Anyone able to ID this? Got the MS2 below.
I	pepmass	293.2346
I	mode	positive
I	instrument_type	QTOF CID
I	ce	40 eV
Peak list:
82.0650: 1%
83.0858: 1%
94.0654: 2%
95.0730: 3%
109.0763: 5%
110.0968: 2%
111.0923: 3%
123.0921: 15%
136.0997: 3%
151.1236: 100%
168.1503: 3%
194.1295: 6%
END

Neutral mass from [M+H]+: 293.2346 - 1.0073 = 292.2273 Da.
A 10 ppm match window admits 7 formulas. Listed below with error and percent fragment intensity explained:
C13H29FN4O2 -0.4 ppm, 3%
C14H33N2O2P -2.2 ppm, 3%
C16H28N4O +3.5 ppm, 100%
C9H25FN10 +8.7 ppm, 11%
Result: C16H28N4O explains the most MS/MS signal at +3.5 ppm, RDBE 5.
Given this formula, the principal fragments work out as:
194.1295 C10H16N3O+, loss of C6H13N
151.1236 C9H15N2+, loss of C7H14N2O
123.0921 C7H11N2+, loss of C9H18N2O
109.0763 C6H9N2+, loss of C10H20N2O
95.0730 C6H9N+, loss of C10H20N3O
Bond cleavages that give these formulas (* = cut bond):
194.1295 *C(=O)NC(C)Cc1c(C)nn(C)c1C
151.1236 *C(C)Cc1c(C)nn(C)c1C
123.0921 *Cc1c(C)nn(C)c1C
109.0763 *c1c(C)nn(C)c1C
Identification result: 1-(2-methylcyclopentyl)-3-[1-(1,3,5-trimethyl-1H-pyrazol-4-yl)propan-2-yl]urea (C16H28N4O) with SMILES Cc1nn(C)c(C)c1CC(C)NC(=O)NC1CCCC1C.
